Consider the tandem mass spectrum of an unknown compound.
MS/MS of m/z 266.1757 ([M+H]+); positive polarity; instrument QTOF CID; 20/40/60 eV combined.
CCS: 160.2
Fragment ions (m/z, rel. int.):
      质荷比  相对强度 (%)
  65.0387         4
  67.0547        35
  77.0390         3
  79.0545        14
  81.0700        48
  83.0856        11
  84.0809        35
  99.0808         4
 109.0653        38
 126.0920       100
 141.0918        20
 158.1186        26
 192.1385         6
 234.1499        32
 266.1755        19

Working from [M+H]+: M = 266.1757 - 1.0073 = 265.1684 Da.
Mass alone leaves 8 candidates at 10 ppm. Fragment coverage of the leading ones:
C8H23N7OS -0.2 ppm, 76%
C15H23NO3 +2.4 ppm, 100%
C9H24N5O2P +6.3 ppm, 84%
C8H20FN7O2 +8.2 ppm, 84%
best_formula=C15H23NO3 ppm_error=+2.4 rdbe=5
Given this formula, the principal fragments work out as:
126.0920 C7H12NO+, loss of C8H12O2
109.0653 C7H9O+, loss of C8H15NO2
84.0809 C5H10N+, loss of C10H14O3
81.0700 C6H9+, loss of C9H15NO3
67.0547 C5H7+, loss of C10H17NO3
Structural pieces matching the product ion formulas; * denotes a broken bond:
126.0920 *NC(=O)CC1C=CCC1
109.0653 *C(=O)CC1C=CCC1
84.0809 *NC1(*)CCCC1
81.0700 *CC1C=CCC1
It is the C15H23NO3 compound drawn as COC(=O)CC1(NC(=O)CC2C=CCC2)CCCC1.
